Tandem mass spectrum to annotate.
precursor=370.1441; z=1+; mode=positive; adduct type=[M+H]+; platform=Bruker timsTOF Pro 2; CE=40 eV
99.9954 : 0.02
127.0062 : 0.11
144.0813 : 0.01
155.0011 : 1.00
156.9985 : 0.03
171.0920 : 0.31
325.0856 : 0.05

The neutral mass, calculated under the [M+H]+ assumption, is 370.1441 - 1.0073 = 369.1368 Da.
Taking C19H20ClN5O from the 84 candidates at 10 ppm (+3.2 ppm error, RDBE 12).
Which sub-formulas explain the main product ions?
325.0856 C17H14ClN4O+, loss of dimethylamine or ethylamine (C2H7N)
171.0920 C11H11N2+, loss of C8H10ClN3O
155.0011 C6H4ClN2O+, loss of C13H17N3
127.0062 C5H4ClN2+, loss of C14H17N3O
Which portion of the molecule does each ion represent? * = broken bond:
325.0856 *C(=O)c1cnc(NC(C)c2cccc(-n3ccnc3)c2)c(Cl)c1
171.0920 *C(C)c1cccc(-n2ccnc2)c1
155.0011 *Nc1ncc(C(*)=O)cc1Cl
127.0062 *Nc1ncc(*)cc1Cl
In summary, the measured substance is CC(Nc1ncc(C(=O)N(C)C)cc1Cl)c1cccc(-n2ccnc2)c1, of composition C19H20ClN5O.
